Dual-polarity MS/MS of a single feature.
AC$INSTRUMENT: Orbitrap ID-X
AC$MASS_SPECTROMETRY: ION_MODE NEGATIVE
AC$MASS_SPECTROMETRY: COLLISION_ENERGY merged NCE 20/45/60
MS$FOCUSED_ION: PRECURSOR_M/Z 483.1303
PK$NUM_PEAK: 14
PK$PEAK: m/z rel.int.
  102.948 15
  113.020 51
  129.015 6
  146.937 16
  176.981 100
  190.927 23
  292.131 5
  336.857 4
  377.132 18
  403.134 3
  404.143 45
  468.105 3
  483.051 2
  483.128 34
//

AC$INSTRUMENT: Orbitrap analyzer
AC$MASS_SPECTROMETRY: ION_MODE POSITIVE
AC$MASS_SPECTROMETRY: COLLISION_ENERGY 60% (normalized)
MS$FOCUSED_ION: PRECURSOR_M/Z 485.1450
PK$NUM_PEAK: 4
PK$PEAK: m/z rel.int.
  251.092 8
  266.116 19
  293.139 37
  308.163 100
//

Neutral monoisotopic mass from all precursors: 484.1376 from 483.1303 as [M-H]-, 484.1377 from 485.1450 as [M+H]+.
So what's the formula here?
C24H22F2N4O3S
Which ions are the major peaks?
from the [M+H]+ precursor, 293.139 C17H17N4O+
Output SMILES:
CC(C)NC(=O)c1ccc(-c2nc3cc(NS(=O)(=O)c4cc(F)cc(F)c4)ccc3n2C)cc1
Best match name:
4-[5-(3,5-DIFLUOROBENZENESULFONAMIDO)-1-METHYL-1H-1,3-BENZODIAZOL-2-YL]-N-(PROPAN-2-YL)BENZAMIDE
